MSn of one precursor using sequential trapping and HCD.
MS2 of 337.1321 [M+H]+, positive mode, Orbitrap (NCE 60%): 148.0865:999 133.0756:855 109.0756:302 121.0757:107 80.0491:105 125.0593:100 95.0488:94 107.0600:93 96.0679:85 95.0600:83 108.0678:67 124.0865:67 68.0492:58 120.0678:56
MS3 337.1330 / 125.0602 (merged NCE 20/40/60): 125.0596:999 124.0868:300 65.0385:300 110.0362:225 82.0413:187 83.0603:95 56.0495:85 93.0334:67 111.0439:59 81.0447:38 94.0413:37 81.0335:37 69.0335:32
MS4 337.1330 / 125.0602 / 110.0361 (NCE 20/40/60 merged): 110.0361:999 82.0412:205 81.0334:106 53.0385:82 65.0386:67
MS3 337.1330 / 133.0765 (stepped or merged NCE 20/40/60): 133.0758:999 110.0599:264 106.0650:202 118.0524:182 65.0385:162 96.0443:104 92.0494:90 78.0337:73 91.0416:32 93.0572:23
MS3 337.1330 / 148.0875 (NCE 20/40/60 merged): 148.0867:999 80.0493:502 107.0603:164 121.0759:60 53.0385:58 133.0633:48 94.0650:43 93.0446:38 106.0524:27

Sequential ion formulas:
C15H21N4O3S+, minus C7H12N2O3S gives C8H9N2+
C15H21N4O3S+, minus C7H11NO3S gives C8H10N3+
- Which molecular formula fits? C15H20N4O3S
- Structure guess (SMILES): COc1cccc(S(=O)(=O)N2CC(N)C(c3cn(C)cn3)C2)c1
